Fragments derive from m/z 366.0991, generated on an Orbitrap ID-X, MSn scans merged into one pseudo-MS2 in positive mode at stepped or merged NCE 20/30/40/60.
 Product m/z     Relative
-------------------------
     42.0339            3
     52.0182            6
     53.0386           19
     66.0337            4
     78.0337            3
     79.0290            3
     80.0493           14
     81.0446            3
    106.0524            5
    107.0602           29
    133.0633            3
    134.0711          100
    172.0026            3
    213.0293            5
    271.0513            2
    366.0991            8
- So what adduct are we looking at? [M+H]+
- Which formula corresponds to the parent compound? C16H14F3N5S
- Note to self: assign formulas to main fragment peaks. 213.0293 C9H7F2N2S+, 134.0711 C7H8N3+, 107.0602 C6H7N2+, 79.0290 C4H3N2+, 66.0337 C4H4N+, 53.0386 C4H5+, 52.0182 C3H2N+
- Give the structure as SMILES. CN(c1nc2c(C(F)(F)F)cccc2s1)C1CN(c2cnccn2)C1
